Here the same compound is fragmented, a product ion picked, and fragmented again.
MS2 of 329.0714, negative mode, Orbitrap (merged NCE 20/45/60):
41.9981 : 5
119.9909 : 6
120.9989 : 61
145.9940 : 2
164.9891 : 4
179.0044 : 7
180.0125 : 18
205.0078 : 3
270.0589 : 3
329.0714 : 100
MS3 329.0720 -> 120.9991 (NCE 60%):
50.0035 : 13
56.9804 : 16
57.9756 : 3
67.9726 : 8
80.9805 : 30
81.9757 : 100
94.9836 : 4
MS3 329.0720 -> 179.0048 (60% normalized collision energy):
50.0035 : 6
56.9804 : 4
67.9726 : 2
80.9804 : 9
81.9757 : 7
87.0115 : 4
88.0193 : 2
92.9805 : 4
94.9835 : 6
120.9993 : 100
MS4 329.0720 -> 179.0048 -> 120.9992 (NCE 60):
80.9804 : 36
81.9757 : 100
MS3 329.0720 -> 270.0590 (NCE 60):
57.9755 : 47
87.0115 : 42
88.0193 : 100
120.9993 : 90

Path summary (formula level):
C15H13N4O3S- -(C9H10N3O3)-> C6H3NS-
C15H13N4O3S- -(C7H8N3O)-> C8H5NO2S- -(C2H2O2)-> C6H3NS-
adduct	[M-H]-
formula	C15H14N4O3S
smiles	COC(=O)c1cc2[nH]c(C(=O)N3Cc4cnn(C)c4C3)cc2s1
